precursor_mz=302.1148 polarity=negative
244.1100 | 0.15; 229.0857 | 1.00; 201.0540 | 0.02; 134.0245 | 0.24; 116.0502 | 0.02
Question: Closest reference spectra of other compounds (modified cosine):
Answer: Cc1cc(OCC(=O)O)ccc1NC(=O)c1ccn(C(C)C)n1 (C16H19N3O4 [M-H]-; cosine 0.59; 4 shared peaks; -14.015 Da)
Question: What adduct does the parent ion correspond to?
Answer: [M-H]-
Question: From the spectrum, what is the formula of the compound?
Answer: C15H17N3O4
Question: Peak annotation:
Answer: 244.1100 C13H14N3O2-; 134.0245 C7H4NO2-
Question: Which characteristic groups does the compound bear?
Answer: carboxylic acid; amide; benzene ring; pyrazole
Question: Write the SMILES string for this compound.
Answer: CCn1ccc(C(=O)N(C)c2ccc(OCC(=O)O)cc2)n1
Question: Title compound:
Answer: 2-[4-(N-methyl-1-ethyl-1H-pyrazole-3-amido)phenoxy]acetic acid
Question: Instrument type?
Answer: Bruker timsTOF Pro 2
Question: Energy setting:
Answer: 40 eV
Question: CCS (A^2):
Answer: 169.8
